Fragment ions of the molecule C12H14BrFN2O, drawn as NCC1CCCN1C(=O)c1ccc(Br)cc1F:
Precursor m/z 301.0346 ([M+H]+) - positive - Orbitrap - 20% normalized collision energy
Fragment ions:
pic 284.008 intensité 100 = C12H12BrFNO+ / pic 301.035 intensité 28 = C12H15BrFN2O+ / pic 84.080 intensité 10 = C5H10N+ / pic 200.935 intensité 5 = C7H3BrFO+
